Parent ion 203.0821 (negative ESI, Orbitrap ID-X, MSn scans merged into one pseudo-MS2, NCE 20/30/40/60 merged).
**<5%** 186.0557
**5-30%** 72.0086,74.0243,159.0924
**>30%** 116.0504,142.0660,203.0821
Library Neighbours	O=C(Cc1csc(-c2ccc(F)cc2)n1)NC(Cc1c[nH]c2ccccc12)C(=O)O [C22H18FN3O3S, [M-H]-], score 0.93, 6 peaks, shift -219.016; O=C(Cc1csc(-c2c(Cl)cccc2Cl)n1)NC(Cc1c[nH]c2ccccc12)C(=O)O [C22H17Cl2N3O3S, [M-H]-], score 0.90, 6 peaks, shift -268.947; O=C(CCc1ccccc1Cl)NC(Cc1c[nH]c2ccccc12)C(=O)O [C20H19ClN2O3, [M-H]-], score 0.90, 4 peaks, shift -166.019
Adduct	[M-H]-
Neutral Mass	204.0899
Formula	C11H12N2O2
Diagnostic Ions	74.0243 = glycinate
Class	Organoheterocyclic compounds > Indoles and derivatives > Indolyl carboxylic acids and derivatives
Smiles	NC(Cc1c[nH]c2ccccc12)C(=O)O
Name	tryptophan
Reported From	Atractylodes lancea, Solanum lycopersicum, among others
